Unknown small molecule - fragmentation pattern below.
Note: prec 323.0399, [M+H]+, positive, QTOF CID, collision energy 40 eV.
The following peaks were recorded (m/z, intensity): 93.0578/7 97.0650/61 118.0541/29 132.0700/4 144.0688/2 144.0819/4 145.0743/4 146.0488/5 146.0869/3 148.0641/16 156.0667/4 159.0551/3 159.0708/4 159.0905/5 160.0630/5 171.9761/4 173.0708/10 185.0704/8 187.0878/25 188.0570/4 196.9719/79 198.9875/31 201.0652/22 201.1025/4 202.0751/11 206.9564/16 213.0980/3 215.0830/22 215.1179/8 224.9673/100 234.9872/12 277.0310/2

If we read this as [M+H]+, the neutral should be 323.0399 - 1.0073 = 322.0326 Da.
Allowing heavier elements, C14H15BrN2O2 fits at +2.9 ppm (RDBE 8).
Main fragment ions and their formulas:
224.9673 C8H6BrN2O+, loss of C6H10O
198.9875 C7H8BrN2+, loss of C7H8O2
196.9719 C7H6BrN2+, loss of C7H10O2
118.0541 C7H6N2+, loss of C7H10BrO2
97.0650 C6H9O+, loss of C8H7BrN2O
Fragments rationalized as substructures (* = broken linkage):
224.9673 *N1CC(=O)Nc2cc(Br)ccc21
97.0650 *C(=O)C1CC1CC
Here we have rac-7-bromo-4-[(1R,2R)-2-ethylcyclopropanecarbonyl]-1,2,3,4-tetrahydroquinoxalin-2-one, C14H15BrN2O2, whose SMILES is CCC1CC1C(=O)N1CC(=O)Nc2cc(Br)ccc21.
